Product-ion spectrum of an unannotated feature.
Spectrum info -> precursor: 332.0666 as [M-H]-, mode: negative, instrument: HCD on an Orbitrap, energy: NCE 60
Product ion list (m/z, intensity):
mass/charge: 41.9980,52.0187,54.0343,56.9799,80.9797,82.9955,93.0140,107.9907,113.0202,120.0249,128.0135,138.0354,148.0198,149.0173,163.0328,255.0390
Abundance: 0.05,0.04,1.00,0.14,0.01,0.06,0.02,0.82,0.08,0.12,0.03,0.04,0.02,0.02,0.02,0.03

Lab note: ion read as [M-H]-, so M = 332.0666 + 1.0073 = 333.0739 Da.
Elemental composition C16H13F2N3OS (-2.6 ppm, RDBE 11), picked from 44 formulas within 5 ppm.
Product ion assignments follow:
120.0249 C7H3FN-, loss of C9H9FN2OS
113.0202 C6H3F2-, loss of C10H9N3OS
82.9955 C4H3S-, loss of C12H9F2N3O
41.9980 CNO-, loss of C15H12F2N2S; cyanate
In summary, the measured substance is Cn1nc(-c2cccs2)cc1C(=O)NCc1ccc(F)cc1F, of composition C16H13F2N3OS.
